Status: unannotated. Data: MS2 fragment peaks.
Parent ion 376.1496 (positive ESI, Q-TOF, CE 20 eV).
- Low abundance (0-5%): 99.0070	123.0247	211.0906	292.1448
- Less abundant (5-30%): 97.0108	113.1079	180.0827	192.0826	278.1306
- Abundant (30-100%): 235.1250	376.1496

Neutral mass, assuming [M+H]+: 376.1496 - 1.0073 = 375.1423 Da.
Accurate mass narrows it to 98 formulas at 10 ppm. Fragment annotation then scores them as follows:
C16H23F2N3O3S -1.3 ppm, 100%
C19H22FN3O2S +1.7 ppm, 100%
C9H20F3N9O2S +2.8 ppm, 100%
C11H21N9O4S -3.7 ppm, 100%
Coverage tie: C19H22FN3O2S and C11H21N9O4S. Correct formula C19H22FN3O2S, mass error +1.7 ppm, RDBE 10.
Fragment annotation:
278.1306 C14H17FN3O2+, loss of C5H6S
235.1250 C13H16FN2O+, loss of C6H7NOS
192.0826 C11H11FNO+, loss of C8H12N2OS
180.0827 C10H11FNO+, loss of C9H12N2OS
113.1079 C6H13N2+, loss of C13H10FNO2S
97.0108 C5H5S+, loss of C14H18FN3O2
Fragments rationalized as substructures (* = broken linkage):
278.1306 *NC(=O)CN1CCCN(C(=O)c2ccc(F)cc2)CC1
235.1250 *CN1CCCN(C(=O)c2ccc(F)cc2)CC1
113.1079 *CN1CCCN(*)CC1
97.0108 *Cc1cccs1
What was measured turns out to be O=C(CN1CCCN(C(=O)c2ccc(F)cc2)CC1)NCc1cccs1, i.e. C19H22FN3O2S.
